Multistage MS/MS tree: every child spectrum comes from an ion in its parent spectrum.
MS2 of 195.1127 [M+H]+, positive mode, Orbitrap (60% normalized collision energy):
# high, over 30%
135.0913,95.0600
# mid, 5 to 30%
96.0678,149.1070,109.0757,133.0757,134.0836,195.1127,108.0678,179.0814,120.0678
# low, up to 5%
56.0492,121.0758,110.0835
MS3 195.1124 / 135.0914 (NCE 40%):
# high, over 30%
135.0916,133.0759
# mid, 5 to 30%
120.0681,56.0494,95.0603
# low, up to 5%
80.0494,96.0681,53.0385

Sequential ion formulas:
C10H15N2O2+, minus C2H4O2 gives C8H11N2+
1. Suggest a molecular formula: C10H14N2O2
2. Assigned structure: c12nc(C)cn1CC(C(=O)O)CC2C
